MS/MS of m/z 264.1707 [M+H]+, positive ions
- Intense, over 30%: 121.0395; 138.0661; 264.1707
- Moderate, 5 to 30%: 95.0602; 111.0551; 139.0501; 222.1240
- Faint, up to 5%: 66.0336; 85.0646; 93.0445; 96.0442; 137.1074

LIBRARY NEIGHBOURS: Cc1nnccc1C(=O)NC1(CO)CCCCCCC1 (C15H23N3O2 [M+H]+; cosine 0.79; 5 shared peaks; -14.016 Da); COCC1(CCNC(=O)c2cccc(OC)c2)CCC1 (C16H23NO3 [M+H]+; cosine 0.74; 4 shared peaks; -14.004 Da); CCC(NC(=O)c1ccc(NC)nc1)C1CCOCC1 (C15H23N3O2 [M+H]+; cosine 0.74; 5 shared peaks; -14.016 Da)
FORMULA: C14H21N3O2
NEUTRAL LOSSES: C3H6 (propene) to 222.1240
SMILES: CC(C)Nc1ccc(C(=O)NC2(C)CCOC2)cn1
INSTRUMENT: Orbitrap ID-X
COLLISION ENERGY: NCE 20/45/60 merged
